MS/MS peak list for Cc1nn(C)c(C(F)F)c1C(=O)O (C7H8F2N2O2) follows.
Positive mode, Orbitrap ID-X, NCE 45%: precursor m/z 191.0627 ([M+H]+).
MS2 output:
|m/z|I %|
|---:|---:|
|127.0661|100|
|97.0756|83|
|56.0492|21|
|86.0396|13|
|80.0491|8|
|147.0724|8|
|141.0655|7|
|191.0624|6|
|59.0288|6|
|42.0337|5|
|123.0549|4|
|151.0498|4|
|95.0599|3|
|107.0600|3|
|100.0553|3|
|53.0383|2|
